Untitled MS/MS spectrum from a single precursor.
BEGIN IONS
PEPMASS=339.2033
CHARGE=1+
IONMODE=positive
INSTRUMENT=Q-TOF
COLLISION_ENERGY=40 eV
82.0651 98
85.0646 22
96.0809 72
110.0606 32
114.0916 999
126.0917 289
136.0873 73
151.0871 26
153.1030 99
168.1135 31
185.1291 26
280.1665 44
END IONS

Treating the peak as [M+H]+ leaves a neutral of 339.2033 - 1.0073 = 338.1960 Da.
Taking C16H26N4O4 from the 27 candidates at 10 ppm (+1.8 ppm error, RDBE 6).
Interpretation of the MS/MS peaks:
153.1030 C8H13N2O+, loss of C8H14N2O3
136.0873 C7H10N3+, loss of C9H17NO4
126.0917 C7H12NO+, loss of C9H15N3O3
114.0916 C6H12NO+, loss of C10H15N3O3
82.0651 C5H8N+, loss of C11H19N3O4
Structure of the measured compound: 2-(methoxymethyl)-N-methyl-1-{[5-(oxan-4-yl)-1,2,4-oxadiazol-3-yl]methyl}pyrrolidine-2-carboxamide, C16H26N4O4, CNC(=O)C1(COC)CCCN1Cc1noc(C2CCOCC2)n1.
